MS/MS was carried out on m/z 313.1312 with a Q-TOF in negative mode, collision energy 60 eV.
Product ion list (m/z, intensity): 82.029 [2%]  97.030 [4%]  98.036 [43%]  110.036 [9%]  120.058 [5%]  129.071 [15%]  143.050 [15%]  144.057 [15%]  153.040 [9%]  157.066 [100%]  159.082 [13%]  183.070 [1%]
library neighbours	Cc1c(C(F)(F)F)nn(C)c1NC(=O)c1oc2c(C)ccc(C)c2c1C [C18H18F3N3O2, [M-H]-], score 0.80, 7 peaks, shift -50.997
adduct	[M-H]-
formula	C16H18N4O3
fragments	159.082 C11H11O-; 157.066 C11H9O-; 153.040 C5H5N4O2-; 143.050 C10H7O-; 129.071 C10H9-; 110.036 C4H4N3O-; 98.036 C3H4N3O-
rdbe	10
name	3,4,7-trimethyl-N-[2-(5-oxo-4,5-dihydro-1H-1,2,4-triazol-3-yl)ethyl]-1-benzofuran-2-carboxamide
smiles	Cc1ccc(C)c2c(C)c(C(=O)NCCc3n[nH]c(=O)[nH]3)oc12
